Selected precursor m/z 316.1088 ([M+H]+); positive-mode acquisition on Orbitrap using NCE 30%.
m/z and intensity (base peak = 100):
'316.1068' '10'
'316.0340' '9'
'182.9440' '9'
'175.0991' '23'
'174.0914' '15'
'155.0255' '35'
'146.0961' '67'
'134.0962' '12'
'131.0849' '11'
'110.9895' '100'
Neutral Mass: 315.1026
Precursor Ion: C18H19ClNO2+
Fragments: 175.0991 C11H13NO+, 174.0914 C11H12NO+, 155.0255 C8H8ClO+, 146.0961 C10H12N+, 134.0962 C9H12N+
Formula: C18H18ClNO2
Rdbe: 10
Groups: amide; benzene ring; aryl chloride
Smiles: c1cc(Cl)c(C)cc1OCC(=O)Nc1ccc2c(c1)CCC2
